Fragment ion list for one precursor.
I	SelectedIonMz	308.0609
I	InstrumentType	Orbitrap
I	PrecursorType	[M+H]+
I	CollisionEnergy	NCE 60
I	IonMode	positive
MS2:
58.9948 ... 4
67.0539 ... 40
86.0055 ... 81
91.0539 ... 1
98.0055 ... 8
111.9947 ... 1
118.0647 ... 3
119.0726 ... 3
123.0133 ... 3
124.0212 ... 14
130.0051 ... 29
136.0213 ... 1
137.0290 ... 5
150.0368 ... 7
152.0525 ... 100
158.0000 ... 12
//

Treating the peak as [M+H]+ leaves a neutral of 308.0609 - 1.0073 = 307.0536 Da.
Candidates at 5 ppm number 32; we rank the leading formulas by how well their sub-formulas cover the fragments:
C7H11ClFN9S +1.8 ppm, 96%
C13H14N3O2PS -2.6 ppm, 96%
C14H14ClN3OS -3.2 ppm, 96%
C7H10F5N5OS +3.3 ppm, 90%
C9H11F2N5O3S -4.7 ppm, 87%
Explained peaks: C14H14ClN3OS ties C7H11ClFN9S. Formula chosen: C14H14ClN3OS (-3.2 ppm, RDBE 9).
Main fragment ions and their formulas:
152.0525 C8H10NS+, loss of C6H5ClN2O
124.0212 C6H6NS+, loss of C8H9ClN2O
98.0055 C4H4NS+, loss of C10H11ClN2O
86.0055 C3H4NS+, loss of C11H11ClN2O
67.0539 C5H7+, loss of C9H8ClN3OS
Pieces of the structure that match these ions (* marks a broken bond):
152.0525 *C1(c2nccs2)CCCC1
86.0055 *c1nccs1
67.0539 *C1(*)CCCC1
Compound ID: 3-chloro-N-[1-(1,3-thiazol-2-yl)cyclopentyl]pyridine-2-carboxamide; molecular formula C14H14ClN3OS; SMILES O=C(NC1(c2nccs2)CCCC1)c1ncccc1Cl
